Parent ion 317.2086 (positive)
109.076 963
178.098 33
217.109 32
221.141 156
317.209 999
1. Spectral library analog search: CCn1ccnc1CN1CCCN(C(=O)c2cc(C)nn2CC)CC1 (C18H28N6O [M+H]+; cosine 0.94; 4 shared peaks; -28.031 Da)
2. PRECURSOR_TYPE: [M+H]+
3. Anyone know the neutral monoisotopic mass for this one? 316.2012
4. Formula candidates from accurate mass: C18H27F3O (-0.2 ppm), C16H24N6O (+0.5 ppm), C16H32N2S2 (+2.0 ppm), C13H25FN6O2 (-3.1 ppm), C15H28F4O2 (-3.9 ppm); 16 CHNOPSFCl formulas within 10 ppm
5. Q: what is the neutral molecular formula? C16H24N6O
6. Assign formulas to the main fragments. 221.141 C11H17N4O+, 217.109 C11H13N4O+, 178.098 C9H12N3O+, 109.076 C6H9N2+
7. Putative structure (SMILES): CCn1ccnc1CN1CCCN(C(=O)c2ccnn2C)CC1
8. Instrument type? Bruker timsTOF Pro 2
9. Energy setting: 20 eV
10. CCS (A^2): 173.7
